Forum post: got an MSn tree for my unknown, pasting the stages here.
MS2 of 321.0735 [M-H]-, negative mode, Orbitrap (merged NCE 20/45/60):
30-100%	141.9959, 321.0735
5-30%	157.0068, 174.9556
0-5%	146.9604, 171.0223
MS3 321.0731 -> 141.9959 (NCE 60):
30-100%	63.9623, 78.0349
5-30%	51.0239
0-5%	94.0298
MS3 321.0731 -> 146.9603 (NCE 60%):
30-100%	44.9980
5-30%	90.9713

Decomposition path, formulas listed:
C15H17N2O2S2- -(C10H13NS)-> C5H4NO2S-
1. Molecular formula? C15H18N2O2S2
2. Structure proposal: C1CCCC1(CNS(=O)(=O)c1cccnc1)c1ccsc1
